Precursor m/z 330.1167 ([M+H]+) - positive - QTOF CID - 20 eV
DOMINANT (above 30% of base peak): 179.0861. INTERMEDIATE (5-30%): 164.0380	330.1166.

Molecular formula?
C18H19NO3S
Precursor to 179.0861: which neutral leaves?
C4H9NO3S
Please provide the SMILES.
O=S(C)(=O)C(C)C(=O)N1Cc2ccccc2-c2ccccc2C1
